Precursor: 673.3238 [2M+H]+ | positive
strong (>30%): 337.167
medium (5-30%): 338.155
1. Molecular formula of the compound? C19H20N4O2
2. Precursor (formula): C38H41N8O4+
3. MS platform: Bruker timsTOF Pro 2
4. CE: 20 eV
5. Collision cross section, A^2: 249.8
